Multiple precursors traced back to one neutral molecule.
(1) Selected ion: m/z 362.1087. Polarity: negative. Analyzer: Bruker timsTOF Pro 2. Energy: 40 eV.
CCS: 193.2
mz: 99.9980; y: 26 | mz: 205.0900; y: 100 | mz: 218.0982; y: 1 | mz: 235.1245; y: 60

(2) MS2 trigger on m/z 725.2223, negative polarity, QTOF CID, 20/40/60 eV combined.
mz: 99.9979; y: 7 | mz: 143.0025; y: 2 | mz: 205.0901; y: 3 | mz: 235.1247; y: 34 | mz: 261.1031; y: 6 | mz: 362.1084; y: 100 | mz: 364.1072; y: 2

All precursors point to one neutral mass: 363.1160 from 362.1087 as [M-H]-, 363.1148 from 725.2223 as [2M-H]-.
Which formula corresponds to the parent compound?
C19H17N5OS
Major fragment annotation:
from the [M-H]- precursor, 235.1245 C16H15N2-; 205.0900 C15H11N-; 99.9980 C2H2N3S-
Annotation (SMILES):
O=C(NCC(c1ccccc1)c1c[nH]c2ccccc12)Nc1nncs1
